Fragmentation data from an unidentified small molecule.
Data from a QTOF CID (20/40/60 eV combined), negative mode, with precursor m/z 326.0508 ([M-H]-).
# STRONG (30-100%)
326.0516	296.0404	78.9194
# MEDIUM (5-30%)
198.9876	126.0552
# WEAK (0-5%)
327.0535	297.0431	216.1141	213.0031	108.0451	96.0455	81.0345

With [M-H]- as the ion type, we get M = 326.0508 + 1.0073 = 327.0581.
Elemental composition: C13H18BrN3O2, -0.5 ppm, RDBE 6.
With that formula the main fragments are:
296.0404 C12H15BrN3O-, loss of formaldehyde (CH2O)
216.1141 C12H14N3O-, loss of CH3BrO
198.9876 C7H8BrN2-, loss of C6H9NO2
126.0552 C6H8NO2-, loss of C7H9BrN2
78.9194 Br-, loss of C13H17N3O2; bromide
Spectrum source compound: CC(C)c1ncc(Br)c(C(=O)NC2(CCO)CC2)n1, C13H18BrN3O2.
